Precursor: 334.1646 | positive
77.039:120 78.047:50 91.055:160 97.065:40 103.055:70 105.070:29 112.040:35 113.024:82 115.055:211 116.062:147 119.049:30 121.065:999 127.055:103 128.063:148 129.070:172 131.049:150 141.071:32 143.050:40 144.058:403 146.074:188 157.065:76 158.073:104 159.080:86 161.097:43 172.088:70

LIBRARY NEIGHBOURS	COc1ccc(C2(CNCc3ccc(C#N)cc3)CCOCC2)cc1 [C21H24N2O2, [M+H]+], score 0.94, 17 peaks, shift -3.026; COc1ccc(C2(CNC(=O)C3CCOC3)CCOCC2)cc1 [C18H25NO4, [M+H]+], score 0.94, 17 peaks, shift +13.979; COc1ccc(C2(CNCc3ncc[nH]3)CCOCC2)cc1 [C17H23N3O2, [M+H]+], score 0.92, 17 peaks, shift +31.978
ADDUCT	[M+H]+
FORMULA	C18H23NO5
PRECURSOR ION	C18H24NO5+
DIAGNOSTIC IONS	77.039 = phenyl
SMILES	COc1ccc(C2(CNC(=O)C3CC3C(=O)O)CCOCC2)cc1
INSTRUMENT	Bruker timsTOF Pro 2
COLLISION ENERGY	60 eV
CCS	180.7
